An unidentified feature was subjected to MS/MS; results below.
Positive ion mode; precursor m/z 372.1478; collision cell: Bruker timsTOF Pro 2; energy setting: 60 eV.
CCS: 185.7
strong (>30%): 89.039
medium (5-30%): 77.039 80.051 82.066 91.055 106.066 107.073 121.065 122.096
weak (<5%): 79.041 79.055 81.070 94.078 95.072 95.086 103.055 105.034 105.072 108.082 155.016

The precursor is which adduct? [M+H]+. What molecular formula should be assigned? C17H25NO6S. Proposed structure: COCc1cccc(S(=O)(=O)N2CCC(O)(C(C)(C)C(=O)O)CC2)c1. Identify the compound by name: 2-{4-hydroxy-1-[3-(methoxymethyl)benzenesulfonyl]piperidin-4-yl}-2-methylpropanoic acid.
